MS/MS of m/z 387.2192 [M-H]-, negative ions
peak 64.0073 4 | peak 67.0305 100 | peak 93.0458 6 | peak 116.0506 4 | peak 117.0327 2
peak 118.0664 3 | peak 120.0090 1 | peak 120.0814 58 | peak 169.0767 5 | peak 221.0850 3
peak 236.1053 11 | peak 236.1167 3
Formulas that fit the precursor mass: C24H28N4O (+0.4 ppm), C13H33FN6O4S (-0.8 ppm), C24H36S2 (+1.6 ppm), C13H28N10O4 (-7.8 ppm), C15H31F3N4O4 (-8.4 ppm); 53 CHNOPSFCl formulas within 10 ppm
Deduce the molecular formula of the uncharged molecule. C24H28N4O
Give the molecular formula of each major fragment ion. 120.0814 C8H10N-; 93.0458 C5H5N2-; 67.0305 C3H3N2-
RDBE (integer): 13
Putative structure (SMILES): Cc1cc(C)cc(NC(=O)C(c2ccccc2)N2CCC(n3cccn3)CC2)c1
Library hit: N-(3,5-dimethylphenyl)-2-phenyl-2-[4-(1H-pyrazol-1-yl)piperidin-1-yl]acetamide
Instrument: Bruker timsTOF Pro 2
CE: 60 eV
Collision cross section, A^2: 207.6
